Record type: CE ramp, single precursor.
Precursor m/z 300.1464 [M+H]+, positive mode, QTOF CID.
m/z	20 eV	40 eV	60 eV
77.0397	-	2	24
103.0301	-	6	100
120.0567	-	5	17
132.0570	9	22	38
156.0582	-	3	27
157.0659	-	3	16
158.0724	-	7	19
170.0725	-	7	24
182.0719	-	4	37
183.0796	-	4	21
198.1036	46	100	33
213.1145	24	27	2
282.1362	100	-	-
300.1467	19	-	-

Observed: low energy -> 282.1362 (C15H16N5O+) base peak; high energy -> 103.0301 (C6H3N2+) base peak.
Fragments: 282.1362 C15H16N5O+, 213.1145 C12H13N4+, 198.1036 C12H12N3+, 182.0719 C11H8N3+, 170.0725 C10H8N3+, 158.0724 C9H8N3+, 156.0582 C9H6N3+, 132.0570 C7H6N3+
Formula: C15H17N5O2
Smiles: Cc1noc(CC2(O)CCCN(c3cccc(C#N)n3)C2)n1
